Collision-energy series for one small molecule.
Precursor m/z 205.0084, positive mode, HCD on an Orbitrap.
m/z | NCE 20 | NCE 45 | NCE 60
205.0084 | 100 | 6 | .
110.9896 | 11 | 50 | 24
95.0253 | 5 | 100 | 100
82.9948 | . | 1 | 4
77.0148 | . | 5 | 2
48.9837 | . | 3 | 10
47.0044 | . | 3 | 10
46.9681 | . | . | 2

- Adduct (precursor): [M+H]+
- Note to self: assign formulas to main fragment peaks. 110.9896 C5H3OS+
- Determine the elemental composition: C7H9O3PS
- Propose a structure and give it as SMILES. CP(C)(=O)c1csc(C(=O)O)c1
